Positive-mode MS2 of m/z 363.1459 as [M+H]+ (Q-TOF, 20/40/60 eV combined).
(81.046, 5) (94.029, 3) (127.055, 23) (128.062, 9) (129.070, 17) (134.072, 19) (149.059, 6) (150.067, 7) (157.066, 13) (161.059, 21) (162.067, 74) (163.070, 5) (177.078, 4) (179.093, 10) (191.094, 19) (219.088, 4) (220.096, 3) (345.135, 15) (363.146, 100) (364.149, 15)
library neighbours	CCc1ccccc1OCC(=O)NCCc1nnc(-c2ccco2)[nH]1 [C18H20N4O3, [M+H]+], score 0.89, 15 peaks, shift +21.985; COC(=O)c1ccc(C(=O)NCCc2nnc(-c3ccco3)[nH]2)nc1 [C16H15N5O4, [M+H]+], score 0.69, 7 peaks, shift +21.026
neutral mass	362.1379
candidate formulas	C20H18N4O3 (+2.0 ppm), C14H20F2N4O5 (-4.3 ppm), C13H26F3N2O2PS (-5.1 ppm), C17H28Cl2N2S (+9.9 ppm); 98 CHNOPSFCl formulas within 10 ppm
formula	C20H18N4O3
smiles	O=C(COc1ccc2ccccc2c1)NCCc1nnc(-c2ccco2)[nH]1
